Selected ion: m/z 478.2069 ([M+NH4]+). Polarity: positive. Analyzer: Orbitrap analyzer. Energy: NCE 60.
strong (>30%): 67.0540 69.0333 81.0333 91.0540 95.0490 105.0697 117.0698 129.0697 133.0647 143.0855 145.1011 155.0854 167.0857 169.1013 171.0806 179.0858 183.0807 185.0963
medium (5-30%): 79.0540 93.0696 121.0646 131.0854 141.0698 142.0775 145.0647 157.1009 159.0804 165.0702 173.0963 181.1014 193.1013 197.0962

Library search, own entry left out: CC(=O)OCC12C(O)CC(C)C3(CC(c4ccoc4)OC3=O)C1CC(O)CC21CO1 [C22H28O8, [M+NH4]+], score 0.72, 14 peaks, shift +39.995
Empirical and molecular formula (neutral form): C24H28O9
Ion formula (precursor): C24H32NO9+
What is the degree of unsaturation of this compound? 11
What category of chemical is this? Lipids and lipid-like molecules > Prenol lipids > Terpene lactones
Assign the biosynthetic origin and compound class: Terpenoids; Diterpenoids
State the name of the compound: Teucryeminone
Give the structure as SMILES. CC(=O)OCC12C(=O)CC(C)C3(CC(c4ccoc4)OC3=O)C1CCC(OC(C)=O)C21CO1
Q: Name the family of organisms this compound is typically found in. Lamiaceae
